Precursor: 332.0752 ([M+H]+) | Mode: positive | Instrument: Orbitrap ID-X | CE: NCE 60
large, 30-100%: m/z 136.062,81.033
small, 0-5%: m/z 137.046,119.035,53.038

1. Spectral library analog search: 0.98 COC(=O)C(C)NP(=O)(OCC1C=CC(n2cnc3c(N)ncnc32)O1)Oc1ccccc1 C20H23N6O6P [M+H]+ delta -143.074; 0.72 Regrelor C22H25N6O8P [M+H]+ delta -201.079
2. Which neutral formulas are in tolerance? C10H14N5O6P (-0.7 ppm), C14H19Cl2N3S (+0.8 ppm), C11H14ClN5O5 (-1.3 ppm), C12H18ClN5S2 (-3.9 ppm); 40 CHNOPSFCl formulas within 5 ppm
3. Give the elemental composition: C10H14N5O6P
4. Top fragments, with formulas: 136.062 C5H6N5+, 81.033 C5H5O+, 53.038 C4H5+
5. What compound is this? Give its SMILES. Nc1ncnc2c1ncn2C1CC(O)C(COP(=O)(O)O)O1
6. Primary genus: Homo
